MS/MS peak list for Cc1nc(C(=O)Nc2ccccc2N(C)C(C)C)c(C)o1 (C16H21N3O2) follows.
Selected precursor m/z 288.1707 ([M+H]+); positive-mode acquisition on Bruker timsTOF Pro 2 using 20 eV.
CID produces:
124.040,3 228.114,100 245.116,2 246.125,14 270.161,5 288.171,67
CCS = 167.9
